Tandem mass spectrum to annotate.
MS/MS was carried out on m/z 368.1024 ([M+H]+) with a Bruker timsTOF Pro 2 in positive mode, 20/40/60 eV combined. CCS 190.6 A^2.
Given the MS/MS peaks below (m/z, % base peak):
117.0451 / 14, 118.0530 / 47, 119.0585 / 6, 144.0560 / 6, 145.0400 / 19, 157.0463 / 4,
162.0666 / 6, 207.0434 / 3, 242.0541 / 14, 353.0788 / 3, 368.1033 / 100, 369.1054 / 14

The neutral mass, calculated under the [M+H]+ assumption, is 368.1024 - 1.0073 = 367.0951 Da.
Of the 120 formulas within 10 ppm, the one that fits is C17H13F4N3O2 (+2.0 ppm, RDBE 11).
Interpreting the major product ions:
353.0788 C16H11F4N3O2+, loss of a methyl radical (CH3)
242.0541 C10H7F3N3O+, loss of C7H7FO
162.0666 C8H8N3O+, loss of C9H6F4O
145.0400 C8H5N2O+, loss of C9H9F4NO
144.0560 C8H6N3+, loss of C9H8F4O2
118.0530 C7H6N2+, loss of C10H8F4NO2
117.0451 C7H5N2+, loss of C10H9F4NO2
Conclusion: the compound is c1cc(OC)c(F)cc1C(NC(=O)c1ccc2nccn2c1)C(F)(F)F, formula C17H13F4N3O2.
